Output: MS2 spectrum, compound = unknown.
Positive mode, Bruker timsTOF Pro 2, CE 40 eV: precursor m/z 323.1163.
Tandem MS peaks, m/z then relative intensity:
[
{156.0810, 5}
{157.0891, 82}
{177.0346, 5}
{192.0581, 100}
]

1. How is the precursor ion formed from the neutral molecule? [M+H]+
2. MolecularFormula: C16H19ClN2O3
3. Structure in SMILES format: Cn1cc(CCNC(=O)C2(O)CCOC2)c2ccc(Cl)cc21
4. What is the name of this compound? N-[2-(6-chloro-1-methyl-1H-indol-3-yl)ethyl]-3-hydroxyoxolane-3-carboxamide
